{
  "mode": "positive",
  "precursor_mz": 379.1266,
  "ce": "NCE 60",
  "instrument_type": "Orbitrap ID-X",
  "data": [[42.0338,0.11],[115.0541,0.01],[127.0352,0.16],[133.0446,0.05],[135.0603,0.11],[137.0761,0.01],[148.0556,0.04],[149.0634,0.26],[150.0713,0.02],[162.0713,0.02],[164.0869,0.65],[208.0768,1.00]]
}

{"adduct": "[M+H]+", "neutral_mass": "378.1191", "fragments": "208.0768 C11H11FNO2+; 164.0869 C10H11FN+; 149.0634 C9H8FN+", "formula": "C19H17F3N2O3", "rdbe": "11", "smiles": "COC(=O)N1CCc2ccc(F)cc2C1C(=O)NCc1c(F)cccc1F"}
